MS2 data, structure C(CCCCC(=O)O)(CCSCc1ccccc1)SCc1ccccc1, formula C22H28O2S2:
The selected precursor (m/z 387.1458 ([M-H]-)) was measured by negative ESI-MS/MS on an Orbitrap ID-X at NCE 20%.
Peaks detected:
Peak	M/Z	abundance	assignment
1	263.1100	100	C15H19O2S-
2	123.0272	64	C7H7S-
3	387.1440	51	C22H27O2S2-
4	139.0762	27	C8H11O2-
